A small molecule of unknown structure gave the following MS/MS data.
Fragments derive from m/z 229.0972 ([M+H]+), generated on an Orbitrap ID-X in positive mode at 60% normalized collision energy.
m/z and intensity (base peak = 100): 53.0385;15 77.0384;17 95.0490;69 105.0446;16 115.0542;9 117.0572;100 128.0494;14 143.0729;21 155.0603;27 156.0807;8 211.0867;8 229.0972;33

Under [M+H]+, neutral M equals 229.0972 - 1.0073 = 228.0899 Da.
Only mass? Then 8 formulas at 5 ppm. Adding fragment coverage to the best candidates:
C13H12N2O2 +0.2 ppm, 100%
C5H14ClFN6O -1.1 ppm, 36%
C6H12N8S -2.8 ppm, 16%
C8H13ClN6 +4.0 ppm, 49%
C10H13FN2O3 -4.8 ppm, 71%
The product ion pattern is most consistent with C13H12N2O2 (mass error +0.2 ppm, RDBE 9).
With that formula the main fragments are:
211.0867 C13H11N2O+, loss of water (H2O)
155.0603 C10H7N2+, loss of C3H6O2
105.0446 C6H5N2+, loss of C7H8O2
77.0384 C6H5+, loss of C7H8N2O2; phenyl
Candidate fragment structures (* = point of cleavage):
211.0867 *C(=O)c1nn(-c2ccccc2)c2c1CCC2
105.0446 *c1nn(*)c2c1CCC2
77.0384 *c1ccccc1
In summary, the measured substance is O=C(O)c1nn(-c2ccccc2)c2c1CCC2, of composition C13H12N2O2.
